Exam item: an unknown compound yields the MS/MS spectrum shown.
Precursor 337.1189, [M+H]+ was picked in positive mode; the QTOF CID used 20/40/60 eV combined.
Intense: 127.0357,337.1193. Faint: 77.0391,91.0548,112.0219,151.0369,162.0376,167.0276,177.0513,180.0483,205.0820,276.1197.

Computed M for [M+H]+: 337.1189 - 1.0073 = 336.1116
Formula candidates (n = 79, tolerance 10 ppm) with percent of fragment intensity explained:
C12H16N8O2S -0.2 ppm, 100%
C17H18F2N2OS +2.5 ppm, 100%
C9H17FN8O3S -3.6 ppm, 95%
C11H20N4O6S +3.8 ppm, 97%
C10H21N6O3PS -5.1 ppm, 95%
Fragments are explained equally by C17H18F2N2OS and C12H16N8O2S; identified formula C17H18F2N2OS (+2.5 ppm, RDBE 9).
Given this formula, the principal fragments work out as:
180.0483 C9H10NOS+, loss of C8H9F2N
127.0357 C7H5F2+, loss of C10H14N2OS
112.0219 C5H6NS+, loss of C12H13F2NO
91.0548 C7H7+, loss of C10H12F2N2OS; benzyl/tropylium
Fragment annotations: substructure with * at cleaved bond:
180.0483 *C(=O)c1scnc1C1CCCC1
127.0357 *Cc1ccc(F)c(F)c1
Note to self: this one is CN(Cc1ccc(F)c(F)c1)C(=O)c1scnc1C1CCCC1, C17H18F2N2OS.
